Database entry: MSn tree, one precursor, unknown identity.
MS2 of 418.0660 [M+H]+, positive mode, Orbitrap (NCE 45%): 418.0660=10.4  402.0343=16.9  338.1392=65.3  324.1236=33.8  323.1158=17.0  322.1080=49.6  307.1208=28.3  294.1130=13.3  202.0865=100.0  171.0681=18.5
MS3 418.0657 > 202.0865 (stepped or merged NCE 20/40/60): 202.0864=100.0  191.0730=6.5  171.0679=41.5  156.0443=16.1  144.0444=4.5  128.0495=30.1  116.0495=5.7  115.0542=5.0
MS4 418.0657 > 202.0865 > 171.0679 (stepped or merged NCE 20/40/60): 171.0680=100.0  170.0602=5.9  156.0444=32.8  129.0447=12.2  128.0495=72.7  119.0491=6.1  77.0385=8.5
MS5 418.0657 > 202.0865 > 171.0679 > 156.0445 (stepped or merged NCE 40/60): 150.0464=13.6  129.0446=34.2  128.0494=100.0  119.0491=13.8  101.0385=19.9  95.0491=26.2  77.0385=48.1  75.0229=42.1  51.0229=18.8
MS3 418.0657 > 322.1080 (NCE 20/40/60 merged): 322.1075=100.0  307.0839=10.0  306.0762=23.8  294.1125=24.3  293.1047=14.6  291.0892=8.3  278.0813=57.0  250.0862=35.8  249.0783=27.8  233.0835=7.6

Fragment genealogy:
C20H21BrNO4+ -(C8H9BrO2)-> C12H12NO2+ -(CH3O)-> C11H9NO+ -(CH3)-> C10H6NO+
C20H21BrNO4+ -(CH5Br)-> C19H16NO4+
{"formula": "C20H20BrNO4", "class": "Isoquinolines and derivatives / Benzylisoquinolines", "smiles": "COc1cc(Br)c(Cc2nccc3cc(OC)c(OC)cc23)cc1OC"}
